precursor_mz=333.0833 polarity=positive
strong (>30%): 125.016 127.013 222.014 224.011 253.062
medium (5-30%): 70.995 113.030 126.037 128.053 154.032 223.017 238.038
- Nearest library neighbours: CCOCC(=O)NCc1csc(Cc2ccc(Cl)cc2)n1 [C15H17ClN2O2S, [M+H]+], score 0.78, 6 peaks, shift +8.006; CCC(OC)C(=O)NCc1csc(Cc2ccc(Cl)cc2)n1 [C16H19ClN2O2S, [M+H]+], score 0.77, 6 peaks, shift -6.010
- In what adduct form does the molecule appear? [M+H]+
- Neutral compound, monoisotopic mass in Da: 332.0750
- Give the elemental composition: C17H17ClN2OS
- Annotated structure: C#CCCCC(=O)NCc1csc(Cc2ccc(Cl)cc2)n1
- Which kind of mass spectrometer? Bruker timsTOF Pro 2
- CE: 40 eV
- Collision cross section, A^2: 175.1
